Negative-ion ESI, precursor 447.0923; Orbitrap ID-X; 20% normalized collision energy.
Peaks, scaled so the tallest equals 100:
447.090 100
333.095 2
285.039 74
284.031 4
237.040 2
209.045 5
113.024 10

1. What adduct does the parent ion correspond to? [M-H]-
2. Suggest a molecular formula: C21H20O11
3. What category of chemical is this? Phenylpropanoids and polyketides > Flavonoids > Flavonoid glycosides
4. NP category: Shikimates and Phenylpropanoids / Flavonoids / Flavonols
5. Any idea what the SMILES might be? O=c1c(OC2OC(CO)C(O)C(O)C2O)c(-c2ccc(O)cc2)oc2cc(O)cc(O)c12
6. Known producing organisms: Camellia sinensis, Phaseolus vulgaris, Ginkgo biloba, Humulus lupulus, among others
